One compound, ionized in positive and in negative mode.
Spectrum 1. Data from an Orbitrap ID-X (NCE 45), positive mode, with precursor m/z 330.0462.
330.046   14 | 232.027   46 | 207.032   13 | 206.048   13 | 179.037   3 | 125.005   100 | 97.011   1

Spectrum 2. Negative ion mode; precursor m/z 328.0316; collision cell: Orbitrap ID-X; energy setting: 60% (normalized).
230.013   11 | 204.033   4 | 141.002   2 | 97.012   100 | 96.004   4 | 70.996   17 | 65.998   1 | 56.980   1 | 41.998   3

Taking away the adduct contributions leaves 329.0389 from 330.0462 as [M+H]+; 329.0389 from 328.0316 as [M-H]-.
Question: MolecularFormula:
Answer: C16H12ClN3OS
Question: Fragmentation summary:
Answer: from the [M+H]+ precursor, 232.027 C11H7ClN3O+; 206.048 C10H9ClN3+; 125.005 C6H5OS+
Question: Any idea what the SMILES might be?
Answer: c1(Cl)ccc(-c2ncc(NC(=O)c3sccc3C)cn2)cc1
